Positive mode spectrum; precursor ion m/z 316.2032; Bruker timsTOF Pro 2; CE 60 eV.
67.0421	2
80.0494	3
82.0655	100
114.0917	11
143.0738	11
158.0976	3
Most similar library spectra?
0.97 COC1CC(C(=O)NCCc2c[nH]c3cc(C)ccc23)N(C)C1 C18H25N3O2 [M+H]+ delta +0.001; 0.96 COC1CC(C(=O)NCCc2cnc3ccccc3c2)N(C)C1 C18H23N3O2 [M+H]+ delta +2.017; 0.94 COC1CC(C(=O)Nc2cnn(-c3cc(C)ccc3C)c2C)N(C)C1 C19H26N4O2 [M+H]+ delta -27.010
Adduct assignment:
[M+H]+
What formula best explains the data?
C18H25N3O2
SMILES:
COC1CC(C(=O)NCCc2c[nH]c3cccc(C)c23)N(C)C1
Name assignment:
(2S,4S)-4-methoxy-1-methyl-N-[2-(4-methyl-1H-indol-3-yl)ethyl]pyrrolidine-2-carboxamide
